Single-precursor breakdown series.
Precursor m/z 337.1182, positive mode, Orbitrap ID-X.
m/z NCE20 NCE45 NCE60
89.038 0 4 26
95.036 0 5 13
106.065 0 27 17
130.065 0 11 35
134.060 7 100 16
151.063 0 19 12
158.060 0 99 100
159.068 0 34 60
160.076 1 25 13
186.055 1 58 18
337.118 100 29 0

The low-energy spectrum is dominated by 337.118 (C19H17N2O4+), the high-energy spectrum by 158.060 (C10H8NO+).
1. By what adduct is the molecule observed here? [M+H]+
2. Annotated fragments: 186.055 C11H8NO2+, 160.076 C10H10NO+, 159.068 C10H9NO+, 158.060 C10H8NO+, 151.063 C8H9NO2+, 134.060 C8H8NO+, 130.065 C9H8N+, 106.065 C7H8N+
3. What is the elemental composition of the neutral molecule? C19H16N2O4
4. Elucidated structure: Cn1c(=O)cc(C(=O)Nc2ccc3c(c2)OCCO3)c2ccccc21
5. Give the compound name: CeMMEC13
